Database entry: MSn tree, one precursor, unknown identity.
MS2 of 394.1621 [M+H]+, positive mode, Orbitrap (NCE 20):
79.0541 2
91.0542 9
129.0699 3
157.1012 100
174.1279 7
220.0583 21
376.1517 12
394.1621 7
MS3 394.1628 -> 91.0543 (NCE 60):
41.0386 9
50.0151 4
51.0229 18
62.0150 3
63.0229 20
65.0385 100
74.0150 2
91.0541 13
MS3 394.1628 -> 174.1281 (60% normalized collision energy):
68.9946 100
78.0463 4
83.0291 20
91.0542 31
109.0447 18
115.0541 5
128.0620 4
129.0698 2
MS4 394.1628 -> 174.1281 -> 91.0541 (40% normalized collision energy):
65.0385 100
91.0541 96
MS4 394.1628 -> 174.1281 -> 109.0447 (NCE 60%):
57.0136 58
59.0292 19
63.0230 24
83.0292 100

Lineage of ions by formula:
C21H23F3NO3+ -(C14H16F3NO3)-> C7H7+
C21H23F3NO3+ -(C9H7F3O3)-> C12H16N+ -(C5H9N)-> C7H7+
Assigned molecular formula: C21H22F3NO3. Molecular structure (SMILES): O=C(Cc1ccc(OC(F)(F)F)cc1)NC1CCC(O)(c2ccccc2)CC1.
